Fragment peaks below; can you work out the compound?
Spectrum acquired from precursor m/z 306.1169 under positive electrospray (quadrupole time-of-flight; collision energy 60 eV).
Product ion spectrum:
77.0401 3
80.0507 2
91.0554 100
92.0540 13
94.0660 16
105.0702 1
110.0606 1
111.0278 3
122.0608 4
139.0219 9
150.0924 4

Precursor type [M+H]+; M(neutral) = 306.1169 - 1.0073 = 305.1096 Da.
Of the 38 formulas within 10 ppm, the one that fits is C16H19NO3S (+3.5 ppm, RDBE 8).
Fragment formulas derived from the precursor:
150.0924 C9H12NO+, loss of C7H8O2S
139.0219 C7H7OS+, loss of C9H13NO2
122.0608 C7H8NO+, loss of C9H12O2S
94.0660 C6H8N+, loss of C10H12O3S
91.0554 C7H7+, loss of C9H13NO3S
Substructures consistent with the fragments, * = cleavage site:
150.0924 *CCCn1ccc(C)cc1=O
122.0608 *Cn1ccc(C)cc1=O
91.0554 *c1ccc(C)cc1
The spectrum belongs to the C16H19NO3S compound Cc1ccc(S(=O)(=O)CCCn2ccc(C)cc2=O)cc1.
